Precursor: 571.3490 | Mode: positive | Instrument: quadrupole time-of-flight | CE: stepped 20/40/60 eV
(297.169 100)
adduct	[2M+Na]+
formula	C15H22N4O
precursor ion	C30H44N8NaO2+
